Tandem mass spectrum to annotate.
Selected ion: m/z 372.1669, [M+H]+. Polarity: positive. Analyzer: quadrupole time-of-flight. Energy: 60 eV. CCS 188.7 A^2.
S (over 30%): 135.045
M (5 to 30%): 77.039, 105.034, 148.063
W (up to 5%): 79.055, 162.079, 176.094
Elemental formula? C18H21N5O4. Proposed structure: O1COc2cc(CN(CC)c3ncnc4c3ncn4C(CO)CO)ccc21.
